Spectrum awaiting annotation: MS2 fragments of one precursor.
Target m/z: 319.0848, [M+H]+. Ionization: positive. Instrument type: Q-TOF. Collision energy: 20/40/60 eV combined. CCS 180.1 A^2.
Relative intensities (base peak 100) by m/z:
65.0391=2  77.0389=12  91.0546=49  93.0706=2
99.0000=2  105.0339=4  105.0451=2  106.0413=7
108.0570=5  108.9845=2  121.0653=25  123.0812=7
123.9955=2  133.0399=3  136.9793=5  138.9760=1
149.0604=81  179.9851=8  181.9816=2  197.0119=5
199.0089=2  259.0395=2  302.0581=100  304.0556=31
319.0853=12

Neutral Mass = 318.0771
Precursor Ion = C16H16ClN2O3+
Fragments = 302.0581 C16H13ClNO3+; 149.0604 C9H9O2+; 121.0653 C8H9O+; 91.0546 C7H7+; 77.0389 C6H5+
Neutral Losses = H3N (ammonia) to 302.0581
Diagnostic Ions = 105.0339 = benzoyl, 77.0389 = phenyl
Formula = C16H15ClN2O3
Rdbe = 10
Groups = amide, methoxy, benzene ring, aryl chloride
Smiles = COc1cc(C(=O)Nc2ccc(Cl)c(C(N)=O)c2)ccc1C
